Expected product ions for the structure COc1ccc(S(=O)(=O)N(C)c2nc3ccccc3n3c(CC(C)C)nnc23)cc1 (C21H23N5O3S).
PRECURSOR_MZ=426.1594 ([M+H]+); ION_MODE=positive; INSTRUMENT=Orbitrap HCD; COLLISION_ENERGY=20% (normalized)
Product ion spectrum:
strong (>30%): 426.1589 [C21H24N5O3S+] 255.1479 171.0109 [C7H7O3S+]
medium (5-30%): 213.1010
weak (<5%): 254.1400 [C14H16N5+] 135.0551
